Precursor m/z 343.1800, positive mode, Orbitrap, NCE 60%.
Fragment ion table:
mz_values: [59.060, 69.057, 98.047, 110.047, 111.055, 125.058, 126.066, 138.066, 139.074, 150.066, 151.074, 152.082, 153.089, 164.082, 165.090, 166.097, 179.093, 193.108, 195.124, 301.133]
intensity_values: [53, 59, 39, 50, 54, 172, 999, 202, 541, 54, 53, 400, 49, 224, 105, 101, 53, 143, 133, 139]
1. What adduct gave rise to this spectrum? [M+H]+
2. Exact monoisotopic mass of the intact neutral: 342.1726
3. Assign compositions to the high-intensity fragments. 164.082 C8H10N3O+; 152.082 C7H10N3O+; 139.074 C6H9N3O+
4. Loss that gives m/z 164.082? C7H17NO2S
5. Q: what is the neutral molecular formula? C15H26N4O3S
6. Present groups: aniline nitrogen; sulfonamide; piperazine; pyrimidine
7. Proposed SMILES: CCCOc1cc(N2CCN(S(=O)(=O)CCC)CC2)nc(C)n1
